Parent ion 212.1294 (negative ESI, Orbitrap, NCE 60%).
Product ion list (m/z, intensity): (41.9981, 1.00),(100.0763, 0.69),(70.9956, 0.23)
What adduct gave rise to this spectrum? [M-H]-
neutral_monoisotopic_mass: 213.1365
Candidate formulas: C11H19NO3 (+0.9 ppm)
Composition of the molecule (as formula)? C11H19NO3
What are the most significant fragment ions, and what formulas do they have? 100.0763 C5H10NO-; 41.9981 CNO-
Any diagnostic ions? 41.9981 = cyanate
Elucidated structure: CC(C)(C)C(=O)N1CCC(C(=O)O)CC1
Name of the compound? 1-(2,2-dimethylpropanoyl)piperidine-4-carboxylic acid
